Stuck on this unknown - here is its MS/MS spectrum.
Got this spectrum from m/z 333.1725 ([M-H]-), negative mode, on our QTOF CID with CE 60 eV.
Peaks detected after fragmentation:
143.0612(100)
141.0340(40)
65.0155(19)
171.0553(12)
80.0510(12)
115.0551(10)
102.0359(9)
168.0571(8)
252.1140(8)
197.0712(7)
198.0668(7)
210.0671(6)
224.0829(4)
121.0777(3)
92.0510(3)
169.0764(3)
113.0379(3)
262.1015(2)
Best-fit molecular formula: C20H22N4O
Structure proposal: c1(-c2ccccc2)cc(C(=O)N2CCCCC2c2cccn2C)n[nH]1
